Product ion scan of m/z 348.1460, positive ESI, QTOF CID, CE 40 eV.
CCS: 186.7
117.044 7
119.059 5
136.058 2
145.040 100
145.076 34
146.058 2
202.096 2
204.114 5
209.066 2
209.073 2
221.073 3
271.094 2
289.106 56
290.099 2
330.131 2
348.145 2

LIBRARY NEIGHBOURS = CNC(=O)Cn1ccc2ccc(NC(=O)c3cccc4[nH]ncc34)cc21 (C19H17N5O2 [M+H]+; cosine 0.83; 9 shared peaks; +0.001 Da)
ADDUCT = [M+H]+
NEUTRAL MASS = 347.1382
CANDIDATE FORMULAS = C19H17N5O2 (+1.4 ppm), C16H18FN5O3 (-1.9 ppm), C11H24ClF2N5OS (+8.4 ppm), C17H16F3N5 (+8.5 ppm); 63 CHNOPSFCl formulas within 10 ppm
FORMULA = C19H17N5O2
FRAGMENTS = 289.106 C17H13N4O+; 145.076 C9H9N2+; 145.040 C8H5N2O+; 119.059 C7H7N2+; 117.044 C7H5N2+
RDBE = 14
SMILES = CNC(=O)Cn1ccc2ccc(NC(=O)c3ccc4[nH]cnc4c3)cc21
